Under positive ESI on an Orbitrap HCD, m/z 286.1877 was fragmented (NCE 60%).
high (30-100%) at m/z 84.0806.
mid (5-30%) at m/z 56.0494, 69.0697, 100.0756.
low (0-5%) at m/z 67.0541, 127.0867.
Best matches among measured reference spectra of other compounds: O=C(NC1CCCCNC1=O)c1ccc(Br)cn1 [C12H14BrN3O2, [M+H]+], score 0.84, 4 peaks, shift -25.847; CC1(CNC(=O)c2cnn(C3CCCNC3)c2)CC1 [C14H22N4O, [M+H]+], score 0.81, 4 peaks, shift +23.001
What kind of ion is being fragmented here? [M+H]+
Possible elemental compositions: C12H23N5O3 (+1.2 ppm), C10H25F2N5S (+1.9 ppm), C9H24FN5O4 (-2.8 ppm), C7H24ClN9O (+4.2 ppm)
Chemical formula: C12H23N5O3
Canonical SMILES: CC1(CCCNC(=O)NCCCCC(N)C(=O)O)N=N1
Title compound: DiZPK
